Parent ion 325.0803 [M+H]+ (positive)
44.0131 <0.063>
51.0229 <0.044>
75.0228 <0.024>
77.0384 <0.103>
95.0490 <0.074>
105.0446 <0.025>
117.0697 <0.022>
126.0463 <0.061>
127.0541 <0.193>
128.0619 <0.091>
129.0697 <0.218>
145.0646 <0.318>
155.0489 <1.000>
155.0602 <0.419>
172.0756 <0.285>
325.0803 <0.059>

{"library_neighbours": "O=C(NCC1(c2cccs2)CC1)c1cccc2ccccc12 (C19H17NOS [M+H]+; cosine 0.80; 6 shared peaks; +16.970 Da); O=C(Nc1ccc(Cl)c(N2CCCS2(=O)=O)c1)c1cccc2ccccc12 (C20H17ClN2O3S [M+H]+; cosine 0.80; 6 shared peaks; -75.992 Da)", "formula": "C18H13FN2OS", "groups": "amide; aniline nitrogen; benzene ring; aryl fluoride", "smiles": "O=C(NC(=S)Nc1ccccc1F)c1ccc2ccccc2c1", "instrument": "Orbitrap ID-X, MSn scans merged into one pseudo-MS2", "collision_energy": "merged NCE 15/20/40/60"}
